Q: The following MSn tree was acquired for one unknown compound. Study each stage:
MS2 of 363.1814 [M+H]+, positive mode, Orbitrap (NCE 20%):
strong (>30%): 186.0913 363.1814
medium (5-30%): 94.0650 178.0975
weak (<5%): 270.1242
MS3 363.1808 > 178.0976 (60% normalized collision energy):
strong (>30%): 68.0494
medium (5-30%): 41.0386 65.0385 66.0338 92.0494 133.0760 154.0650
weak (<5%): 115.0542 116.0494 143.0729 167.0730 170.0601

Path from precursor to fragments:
C21H23N4O2+ -(C12H11NO)-> C9H12N3O+
{"formula": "C21H22N4O2", "smiles": "Cc1cc(C(=O)N2CCCC(c3nc4ccccc4o3)C2)nc(C2CC2)n1"}
